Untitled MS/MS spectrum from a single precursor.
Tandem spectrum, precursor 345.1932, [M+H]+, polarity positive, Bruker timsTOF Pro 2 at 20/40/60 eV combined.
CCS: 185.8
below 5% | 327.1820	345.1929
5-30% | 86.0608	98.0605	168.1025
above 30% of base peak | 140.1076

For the [M+H]+ case the neutral comes to 345.1932 - 1.0073 = 344.1859 Da.
10 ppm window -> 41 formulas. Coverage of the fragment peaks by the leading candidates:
C15H25FN4O4 -0.2 ppm, 100%
C11H24N10OS +1.2 ppm, 100%
C16H29N2O4P -1.7 ppm, 100%
C17H29ClN2O3 -2.2 ppm, 100%
C18H24N4O3 +3.1 ppm, 100%
Result: C18H24N4O3 (+3.1 ppm, RDBE 9). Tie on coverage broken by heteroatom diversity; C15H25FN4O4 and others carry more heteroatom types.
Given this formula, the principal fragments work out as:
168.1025 C9H14NO2+, loss of C9H11N3O
140.1076 C8H14NO+, loss of C10H11N3O2
98.0605 C5H8NO+, loss of C13H17N3O2
86.0608 C4H8NO+, loss of C14H17N3O2
It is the C18H24N4O3 compound drawn as Cc1ccc(-c2n[nH]c(NC(=O)C(C(C)C)N3CCCC3=O)c2C)o1.
